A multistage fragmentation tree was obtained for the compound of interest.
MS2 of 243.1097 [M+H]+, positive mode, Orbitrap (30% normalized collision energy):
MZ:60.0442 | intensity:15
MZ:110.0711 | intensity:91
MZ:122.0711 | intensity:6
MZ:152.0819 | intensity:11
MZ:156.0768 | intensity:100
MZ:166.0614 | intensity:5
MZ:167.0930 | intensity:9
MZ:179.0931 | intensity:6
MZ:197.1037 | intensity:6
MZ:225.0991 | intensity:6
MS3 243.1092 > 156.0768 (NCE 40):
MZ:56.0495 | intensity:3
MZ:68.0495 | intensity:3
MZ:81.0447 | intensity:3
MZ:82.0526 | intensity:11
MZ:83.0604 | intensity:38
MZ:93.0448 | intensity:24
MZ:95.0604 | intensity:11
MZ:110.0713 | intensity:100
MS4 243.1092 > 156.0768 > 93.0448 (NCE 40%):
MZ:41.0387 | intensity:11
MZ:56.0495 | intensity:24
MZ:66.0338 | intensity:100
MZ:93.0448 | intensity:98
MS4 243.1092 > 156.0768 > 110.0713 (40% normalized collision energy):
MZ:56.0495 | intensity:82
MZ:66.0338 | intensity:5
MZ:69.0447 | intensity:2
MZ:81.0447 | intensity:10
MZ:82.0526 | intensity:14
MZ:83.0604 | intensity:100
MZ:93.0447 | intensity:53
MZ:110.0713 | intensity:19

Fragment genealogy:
C9H15N4O4+ -(C3H5NO2)-> C6H10N3O2+ -(CH5NO2)-> C5H5N2+
C9H15N4O4+ -(C3H5NO2)-> C6H10N3O2+ -(CH2O2)-> C5H8N3+
Q: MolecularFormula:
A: C9H14N4O4
Q: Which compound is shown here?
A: Ser-His
Q: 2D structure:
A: NC(CO)C(=O)NC(Cc1cnc[nH]1)C(=O)O
